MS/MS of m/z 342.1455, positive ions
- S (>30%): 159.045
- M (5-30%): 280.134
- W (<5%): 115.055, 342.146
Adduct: [M+H]+
Neutral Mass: 341.1376
Candidate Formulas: C11H16F5N7 (-1.5 ppm), C18H19N3O4 (+2.0 ppm), C15H26ClF2NOS (-2.8 ppm), C8H20ClF4N7O (+8.3 ppm), C11H24N3O7P (+8.9 ppm); 55 CHNOPSFCl formulas within 10 ppm
Formula: C18H19N3O4
Fragments: 159.045 C10H7O2+
Smiles: COC1CC(c2nc(C)no2)N(C(=O)C2=Cc3ccccc3OC2)C1
Instrument: Bruker timsTOF Pro 2
Collision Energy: 20 eV
Ccs: 179.0
